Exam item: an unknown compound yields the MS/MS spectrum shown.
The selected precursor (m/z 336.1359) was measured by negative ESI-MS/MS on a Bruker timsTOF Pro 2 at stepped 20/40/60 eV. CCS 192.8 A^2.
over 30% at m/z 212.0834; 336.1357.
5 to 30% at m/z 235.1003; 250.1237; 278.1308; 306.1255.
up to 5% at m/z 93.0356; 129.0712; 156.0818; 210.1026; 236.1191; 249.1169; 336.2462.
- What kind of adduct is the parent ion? [M-H]-
- Formula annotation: C19H19N3O3
- Which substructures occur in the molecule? amide; benzene ring; furan; pyrazole
- What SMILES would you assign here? Cc1cc(C)cc(-c2cc(NC(=O)c3occ4c3CCOC4)[nH]n2)c1
